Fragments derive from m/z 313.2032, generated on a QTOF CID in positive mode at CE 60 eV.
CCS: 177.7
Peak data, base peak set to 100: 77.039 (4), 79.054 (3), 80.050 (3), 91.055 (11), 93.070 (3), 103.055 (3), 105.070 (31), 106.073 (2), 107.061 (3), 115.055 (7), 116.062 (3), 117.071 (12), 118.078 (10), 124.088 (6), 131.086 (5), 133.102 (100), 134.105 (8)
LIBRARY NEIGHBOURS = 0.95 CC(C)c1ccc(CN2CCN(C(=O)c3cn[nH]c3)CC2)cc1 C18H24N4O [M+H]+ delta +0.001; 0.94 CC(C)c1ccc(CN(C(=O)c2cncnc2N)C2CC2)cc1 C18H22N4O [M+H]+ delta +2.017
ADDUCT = [M+H]+
FORMULA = C18H24N4O
SMILES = Cc1cc(C)c(CC(=O)Nc2cn[nH]c2C2CCNC2)c(C)c1
